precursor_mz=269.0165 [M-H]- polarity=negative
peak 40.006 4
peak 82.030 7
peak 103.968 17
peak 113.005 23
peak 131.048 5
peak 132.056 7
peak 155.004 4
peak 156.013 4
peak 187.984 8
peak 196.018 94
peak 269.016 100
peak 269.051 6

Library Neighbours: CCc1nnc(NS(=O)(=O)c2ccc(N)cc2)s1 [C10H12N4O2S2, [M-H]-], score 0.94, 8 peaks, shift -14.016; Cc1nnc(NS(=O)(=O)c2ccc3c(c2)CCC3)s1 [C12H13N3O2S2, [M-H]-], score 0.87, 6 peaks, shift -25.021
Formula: C9H10N4O2S2
Precursor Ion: C9H9N4O2S2-
Class: Benzene and substituted derivatives / Benzenesulfonamides
Smiles: Cc1nnc(NS(=O)(=O)c2ccc(N)cc2)s1
Name: sulfamethizole
Instrument: Orbitrap ID-X
Collision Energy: merged NCE 20/30/60
